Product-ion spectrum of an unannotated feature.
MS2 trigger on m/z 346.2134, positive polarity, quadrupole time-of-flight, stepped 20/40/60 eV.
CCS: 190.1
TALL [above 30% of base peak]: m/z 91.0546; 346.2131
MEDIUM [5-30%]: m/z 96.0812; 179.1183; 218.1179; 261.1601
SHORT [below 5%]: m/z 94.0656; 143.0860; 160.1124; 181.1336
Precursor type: [M+H]+. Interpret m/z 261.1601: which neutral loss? C4H7NO. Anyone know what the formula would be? C19H27N3O3. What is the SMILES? C(=O)(CN1CCC(NC(=O)COCc2ccccc2)CC1)NC1CC1.
